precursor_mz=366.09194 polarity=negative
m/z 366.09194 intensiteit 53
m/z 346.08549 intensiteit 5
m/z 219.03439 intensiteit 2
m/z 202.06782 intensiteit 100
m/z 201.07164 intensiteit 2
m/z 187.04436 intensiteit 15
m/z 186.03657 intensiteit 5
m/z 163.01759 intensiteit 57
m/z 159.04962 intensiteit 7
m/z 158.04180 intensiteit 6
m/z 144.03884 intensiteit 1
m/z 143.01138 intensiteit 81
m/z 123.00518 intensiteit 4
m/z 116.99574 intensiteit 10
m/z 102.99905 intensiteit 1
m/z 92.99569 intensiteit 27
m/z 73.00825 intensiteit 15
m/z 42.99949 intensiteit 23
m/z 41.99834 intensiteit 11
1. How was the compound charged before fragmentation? [M-H]-
2. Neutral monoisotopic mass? 367.1003
3. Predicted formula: C17H14BF4NO3
4. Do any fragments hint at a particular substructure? 41.99834 = cyanate
5. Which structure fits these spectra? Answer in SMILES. CC1(C)OB(O)c2cc(NC(=O)c3ccc(F)cc3C(F)(F)F)ccc21
6. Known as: Acoziborole
7. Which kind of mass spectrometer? Orbitrap ID-X, MSn scans merged into one pseudo-MS2
8. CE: stepped or merged NCE 20/30/40/60
